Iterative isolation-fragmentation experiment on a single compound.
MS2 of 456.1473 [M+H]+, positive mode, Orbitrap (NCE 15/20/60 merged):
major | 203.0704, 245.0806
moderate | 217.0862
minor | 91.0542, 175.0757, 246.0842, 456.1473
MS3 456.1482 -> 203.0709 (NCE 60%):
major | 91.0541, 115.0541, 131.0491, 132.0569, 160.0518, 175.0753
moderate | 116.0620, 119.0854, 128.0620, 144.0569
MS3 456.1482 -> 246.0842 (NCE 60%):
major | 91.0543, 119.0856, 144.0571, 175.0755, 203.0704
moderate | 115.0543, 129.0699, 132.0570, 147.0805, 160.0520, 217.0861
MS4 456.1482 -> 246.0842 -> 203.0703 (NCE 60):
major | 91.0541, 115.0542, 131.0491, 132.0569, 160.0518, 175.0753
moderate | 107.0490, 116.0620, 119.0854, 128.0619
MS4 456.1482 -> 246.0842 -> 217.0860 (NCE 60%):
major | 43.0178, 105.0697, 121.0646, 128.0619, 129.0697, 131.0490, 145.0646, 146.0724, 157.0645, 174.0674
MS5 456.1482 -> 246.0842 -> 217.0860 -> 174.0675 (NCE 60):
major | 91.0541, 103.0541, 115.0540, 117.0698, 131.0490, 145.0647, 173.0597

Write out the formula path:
C24H26NO6S+ -(C12H15NO3S)-> C12H11O3+
Suggest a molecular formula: C24H25NO6S. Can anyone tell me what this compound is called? EiM07-29140. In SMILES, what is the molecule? c1cc2c(C)c(CCC(=O)NC(CSCc3ccccc3)C(=O)O)c(=O)oc2c(C)c1O.
